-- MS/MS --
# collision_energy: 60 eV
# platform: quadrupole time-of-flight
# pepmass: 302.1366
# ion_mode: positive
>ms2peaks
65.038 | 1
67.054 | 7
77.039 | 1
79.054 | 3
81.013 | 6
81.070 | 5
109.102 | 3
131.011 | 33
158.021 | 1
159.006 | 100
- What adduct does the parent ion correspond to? [M+H]+
- Neutral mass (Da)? 301.1290
- Precursor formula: C15H19F3NO2+
- From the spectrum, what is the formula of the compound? C15H18F3NO2
- Structure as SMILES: CC1(CNC(=O)c2c(F)cc(F)cc2F)CCCCC1O
